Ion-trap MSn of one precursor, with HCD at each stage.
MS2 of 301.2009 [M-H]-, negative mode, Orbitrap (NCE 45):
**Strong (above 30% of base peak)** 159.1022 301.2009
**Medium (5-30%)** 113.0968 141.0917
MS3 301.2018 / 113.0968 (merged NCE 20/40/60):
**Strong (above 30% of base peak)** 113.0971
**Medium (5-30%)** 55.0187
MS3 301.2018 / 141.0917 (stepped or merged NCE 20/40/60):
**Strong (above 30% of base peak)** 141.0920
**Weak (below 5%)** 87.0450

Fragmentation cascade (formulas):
C16H29O5-, minus C9H16O4 gives C7H13O-
C16H29O5-, minus C8H16O3 gives C8H13O2-
{"formula": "C16H30O5", "smiles": "CC(C)(CCCCOCCCCC(C)(C)C(=O)O)C(=O)O", "name": "Gemcabene"}
